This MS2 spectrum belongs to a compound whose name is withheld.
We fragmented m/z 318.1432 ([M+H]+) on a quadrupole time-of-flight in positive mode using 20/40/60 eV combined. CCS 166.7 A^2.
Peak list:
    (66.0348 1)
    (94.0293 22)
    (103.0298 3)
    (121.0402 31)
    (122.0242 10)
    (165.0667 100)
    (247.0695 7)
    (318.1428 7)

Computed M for [M+H]+: 318.1432 - 1.0073 = 317.1359
Taking C14H18F3N3O2 from the 38 candidates at 10 ppm (+2.6 ppm error, RDBE 6).
Sub-formulas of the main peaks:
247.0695 C10H10F3N2O2+, loss of C4H9N
165.0667 C8H9N2O2+, loss of C6H10F3N
122.0242 C6H4NO2+, loss of C8H15F3N2
121.0402 C6H5N2O+, loss of C8H14F3NO
The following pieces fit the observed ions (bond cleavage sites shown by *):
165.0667 *CCN(*)C(=O)c1cccc(=O)[nH]1
122.0242 *C(=O)c1cccc(=O)[nH]1
Solution: 6-[2,2-dimethyl-4-(2,2,2-trifluoroethyl)piperazine-1-carbonyl]-1,2-dihydropyridin-2-one (C14H18F3N3O2), SMILES CC1(C)CN(CC(F)(F)F)CCN1C(=O)c1cccc(=O)[nH]1.
